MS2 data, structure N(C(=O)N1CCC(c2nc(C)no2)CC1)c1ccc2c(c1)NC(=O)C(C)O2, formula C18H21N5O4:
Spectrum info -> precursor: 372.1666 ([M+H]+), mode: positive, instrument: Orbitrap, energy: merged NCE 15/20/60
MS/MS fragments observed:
abundant: 194.0925 | less abundant: 67.0540,69.0445,82.0649,84.0805,94.0649,372.1667 | low abundance: 56.0493,83.0238,95.0489,95.0602,110.0599,112.0755,123.0916,151.0866,168.1132
